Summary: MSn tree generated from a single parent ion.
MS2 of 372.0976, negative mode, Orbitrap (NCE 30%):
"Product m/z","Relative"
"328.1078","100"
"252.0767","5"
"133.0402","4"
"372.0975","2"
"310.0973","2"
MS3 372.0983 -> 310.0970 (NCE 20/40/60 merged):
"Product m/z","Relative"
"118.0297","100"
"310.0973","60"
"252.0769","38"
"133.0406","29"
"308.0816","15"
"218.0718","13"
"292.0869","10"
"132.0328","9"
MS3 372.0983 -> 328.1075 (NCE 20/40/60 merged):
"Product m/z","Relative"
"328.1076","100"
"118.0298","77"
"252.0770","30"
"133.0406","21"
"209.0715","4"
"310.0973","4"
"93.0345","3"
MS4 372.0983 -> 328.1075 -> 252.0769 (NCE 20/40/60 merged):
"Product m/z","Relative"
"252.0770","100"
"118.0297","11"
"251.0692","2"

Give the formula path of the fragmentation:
C21H14N3O4- -(CH2O3)-> C20H12N3O-
C21H14N3O4- -(CO2)-> C20H14N3O2- -(C6H4)-> C14H10N3O2-
1. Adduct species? [M-H]-
2. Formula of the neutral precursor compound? C21H15N3O4
3. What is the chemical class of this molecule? Azoles / Triazoles
4. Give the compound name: Deferasirox
5. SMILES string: O=C(O)c1ccc(-n2nc(-c3ccccc3O)nc2-c2ccccc2O)cc1
